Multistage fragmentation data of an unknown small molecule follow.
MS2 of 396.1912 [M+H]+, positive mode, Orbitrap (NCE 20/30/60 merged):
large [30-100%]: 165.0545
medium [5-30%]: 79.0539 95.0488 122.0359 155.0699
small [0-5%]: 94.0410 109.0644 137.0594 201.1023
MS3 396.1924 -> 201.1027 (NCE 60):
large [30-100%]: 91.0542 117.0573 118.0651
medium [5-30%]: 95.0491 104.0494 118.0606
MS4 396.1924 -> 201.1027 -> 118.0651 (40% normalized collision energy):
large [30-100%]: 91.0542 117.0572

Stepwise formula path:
C22H26N3O4+ -(C10H13NO3)-> C12H13N2O+ -(C4H5NO)-> C8H8N+
FORMULA: C22H25N3O4
CLASS: Piperazines
SMILES: c1cc2c(cc1N1CCN(C(=O)c3ccc(OC)c(OC)c3)CC1)CCC(=O)N2
NAME: vesnarinone
